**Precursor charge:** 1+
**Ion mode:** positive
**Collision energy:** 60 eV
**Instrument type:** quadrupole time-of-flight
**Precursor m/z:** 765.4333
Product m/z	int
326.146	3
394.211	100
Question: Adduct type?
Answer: [2M+Na]+
Question: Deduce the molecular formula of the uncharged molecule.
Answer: C21H29N3O3
Question: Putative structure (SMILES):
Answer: COc1cc(CNC(=O)NC2CCCCC2C#N)ccc1OC1CCCC1
Question: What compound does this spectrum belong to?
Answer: 1-(2-cyanocyclohexyl)-3-{[4-(cyclopentyloxy)-3-methoxyphenyl]methyl}urea
